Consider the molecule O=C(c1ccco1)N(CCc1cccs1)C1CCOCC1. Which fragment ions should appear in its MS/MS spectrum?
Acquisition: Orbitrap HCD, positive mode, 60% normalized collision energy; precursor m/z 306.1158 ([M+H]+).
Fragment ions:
41.039 3
43.018 9
44.979 3
55.054 10
57.070 9
67.054 25
69.034 3
81.034 2
83.049 13
85.065 2
95.013 69
95.049 6
111.027 100
112.040 25
123.027 9
126.055 3
